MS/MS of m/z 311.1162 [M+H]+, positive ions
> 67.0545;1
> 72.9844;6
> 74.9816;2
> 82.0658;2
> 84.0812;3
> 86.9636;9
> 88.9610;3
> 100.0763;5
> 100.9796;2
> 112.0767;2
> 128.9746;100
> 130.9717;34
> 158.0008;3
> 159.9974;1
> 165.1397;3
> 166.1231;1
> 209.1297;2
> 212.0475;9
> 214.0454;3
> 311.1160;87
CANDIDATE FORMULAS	C15H19ClN2O3 (+1.6 ppm), C14H19N2O4P (+2.2 ppm), C13H18N4O3S (-3.3 ppm), C7H17F3N4O6 (-3.5 ppm), C14H24Cl2O3 (-4.3 ppm); 44 CHNOPSFCl formulas within 10 ppm
FORMULA	C15H19ClN2O3
FRAGMENTS	212.0475 C10H11ClNO2+; 128.9746 C5H2ClO2+; 72.9844 C3H2Cl+
DIAGNOSTIC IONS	84.0812 = tetrahydropyridinium (piperidine type)
RDBE	7
SMILES	O=C(c1ccoc1Cl)N1CCCC(N2CCCCC2=O)C1
NAME	1'-(2-chlorofuran-3-carbonyl)-[1,3'-bipiperidin]-2-one
INSTRUMENT	Bruker timsTOF Pro 2
COLLISION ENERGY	stepped 20/40/60 eV
CCS	165.9
